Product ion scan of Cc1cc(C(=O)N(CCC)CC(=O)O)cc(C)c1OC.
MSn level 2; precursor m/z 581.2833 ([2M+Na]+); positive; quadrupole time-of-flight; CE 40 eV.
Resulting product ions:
mz	Int. [%]	annotation
138.0928	2
203.0679	24
302.1369	100	C15H21NNaO4+
CCS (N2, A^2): 242.7
